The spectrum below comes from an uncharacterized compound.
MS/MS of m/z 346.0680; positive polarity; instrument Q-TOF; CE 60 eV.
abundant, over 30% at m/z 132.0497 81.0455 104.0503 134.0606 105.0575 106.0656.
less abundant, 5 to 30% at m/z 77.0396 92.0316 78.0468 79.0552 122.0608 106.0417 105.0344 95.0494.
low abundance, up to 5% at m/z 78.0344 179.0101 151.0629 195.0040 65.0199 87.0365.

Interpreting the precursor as [M+H]+ gives M = 346.0680 - 1.0073, i.e. 345.0607 Da.
formula_candidates=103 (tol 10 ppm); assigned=C13H13F2N3O4S; error=+3.6 ppm; rdbe=8
Consistent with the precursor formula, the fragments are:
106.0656 C7H8N+, loss of C6H6F2N2O4S
105.0575 C7H7N+, loss of C6H7F2N2O4S
95.0494 C6H7O+, loss of C7H7F2N3O3S
Parts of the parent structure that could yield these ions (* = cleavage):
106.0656 *Nc1ccc(*)c(C)c1
105.0575 *Nc1ccc(*)c(C)c1
Identified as 4-[1-(2,2-difluoroethyl)-1H-pyrazole-4-sulfonamido]-2-methylbenzoic acid (C13H13F2N3O4S); SMILES: c1cc(NS(=O)(=O)c2cnn(CC(F)F)c2)cc(C)c1C(=O)O
